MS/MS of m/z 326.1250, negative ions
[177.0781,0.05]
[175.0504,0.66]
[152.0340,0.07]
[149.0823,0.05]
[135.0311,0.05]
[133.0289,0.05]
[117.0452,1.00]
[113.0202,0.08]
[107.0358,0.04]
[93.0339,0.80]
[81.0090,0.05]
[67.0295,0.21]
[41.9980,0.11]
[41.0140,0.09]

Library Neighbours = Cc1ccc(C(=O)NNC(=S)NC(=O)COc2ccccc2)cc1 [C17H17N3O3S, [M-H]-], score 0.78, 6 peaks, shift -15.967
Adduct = [M-H]-
Formula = C16H17N5O3
Smiles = CC(C)n1nccc1-c1nnc(NC(=O)COc2ccccc2)o1
Instrument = Orbitrap ID-X
Collision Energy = NCE 60%
